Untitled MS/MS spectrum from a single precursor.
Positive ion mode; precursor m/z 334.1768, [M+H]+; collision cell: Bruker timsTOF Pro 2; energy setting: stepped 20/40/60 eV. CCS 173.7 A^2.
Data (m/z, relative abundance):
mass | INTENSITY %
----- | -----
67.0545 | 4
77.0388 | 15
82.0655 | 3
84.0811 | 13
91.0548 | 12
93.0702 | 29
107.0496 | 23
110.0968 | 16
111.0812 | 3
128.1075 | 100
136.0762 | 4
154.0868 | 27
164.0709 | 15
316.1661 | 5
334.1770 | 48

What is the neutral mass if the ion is [M+H]+? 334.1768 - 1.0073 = 333.1695 Da.
10 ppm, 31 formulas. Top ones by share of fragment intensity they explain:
C10H23N9O2S -0.1 ppm, 97%
C17H23N3O4 +2.0 ppm, 99%
C11H24N7O3P +5.1 ppm, 99%
C10H20FN9O3 +6.6 ppm, 97%
C12H21F2N7O2 -8.9 ppm, 97%
Equal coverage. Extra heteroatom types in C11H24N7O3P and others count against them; C17H23N3O4 stands (+2.0 ppm, RDBE 8).
Reading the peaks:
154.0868 C8H12NO2+, loss of C9H12N2O2
128.1075 C7H14NO+, loss of C10H10N2O3
110.0968 C7H12N+, loss of C10H12N2O4
107.0496 C7H7O+, loss of C10H17N3O3
93.0702 C7H9+, loss of C10H15N3O4
Suggested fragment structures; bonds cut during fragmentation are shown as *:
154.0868 *C(=O)N1C2CCC1CC(O)C2
128.1075 *N1C2CCC1CC(O)C2
110.0968 *C1CC2CCC(C1)N2*
93.0702 *Cc1cccc(*)c1
Final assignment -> N-{[3-(carbamoylmethoxy)phenyl]methyl}-3-hydroxy-8-azabicyclo[3.2.1]octane-8-carboxamide, C17H23N3O4, NC(=O)COc1cccc(CNC(=O)N2C3CCC2CC(O)C3)c1
